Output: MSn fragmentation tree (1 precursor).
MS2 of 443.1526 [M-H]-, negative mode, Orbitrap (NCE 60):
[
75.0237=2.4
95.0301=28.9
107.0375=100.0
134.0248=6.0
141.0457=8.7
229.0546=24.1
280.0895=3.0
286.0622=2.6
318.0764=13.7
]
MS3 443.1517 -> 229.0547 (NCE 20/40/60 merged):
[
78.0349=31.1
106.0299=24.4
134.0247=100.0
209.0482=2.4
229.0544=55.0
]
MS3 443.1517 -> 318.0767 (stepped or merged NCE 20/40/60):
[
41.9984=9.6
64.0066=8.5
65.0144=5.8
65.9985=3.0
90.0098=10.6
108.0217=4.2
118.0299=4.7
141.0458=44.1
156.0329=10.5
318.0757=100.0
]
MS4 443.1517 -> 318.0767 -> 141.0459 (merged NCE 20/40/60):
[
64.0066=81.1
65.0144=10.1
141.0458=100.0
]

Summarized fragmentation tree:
C25H20FN4O3- -(C8H10F)-> C17H10N4O3- -(C8H5N2O3)-> C9H5N2-
MolecularFormula:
C25H21FN4O3
Write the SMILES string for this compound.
CCOc1ccc(NC(=O)c2cnn(-c3ccccc3)c2NC(=O)c2ccccc2F)cc1
